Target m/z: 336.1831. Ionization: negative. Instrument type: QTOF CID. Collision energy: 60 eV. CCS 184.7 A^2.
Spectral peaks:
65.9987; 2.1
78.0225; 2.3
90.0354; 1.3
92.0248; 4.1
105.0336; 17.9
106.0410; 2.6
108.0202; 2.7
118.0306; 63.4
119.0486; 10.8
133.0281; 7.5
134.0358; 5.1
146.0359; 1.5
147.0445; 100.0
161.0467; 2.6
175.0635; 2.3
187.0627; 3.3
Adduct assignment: [M-H]-
Formula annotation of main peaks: 147.0445 C7H5N3O-, 134.0358 C6H4N3O-, 133.0281 C6H3N3O-
MolecularFormula: C19H23N5O
Rings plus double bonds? 11
Report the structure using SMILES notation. CN(Cc1cc(=O)n2nccc2[nH]1)C1CCCN(c2ccccc2)C1
